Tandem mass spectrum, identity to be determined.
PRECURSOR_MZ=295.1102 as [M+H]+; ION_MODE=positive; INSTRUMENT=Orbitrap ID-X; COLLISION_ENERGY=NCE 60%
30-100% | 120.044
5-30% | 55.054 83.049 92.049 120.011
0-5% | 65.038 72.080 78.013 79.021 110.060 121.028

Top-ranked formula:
C14H18N2O3S
What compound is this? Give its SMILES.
CC1CC1C(=O)Nc1ccc(C(=O)N=S(C)(C)=O)cc1
Proper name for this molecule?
N-[dimethyl(oxo)-lambda6-sulfanylidene]-4-(2-methylcyclopropaneamido)benzamide
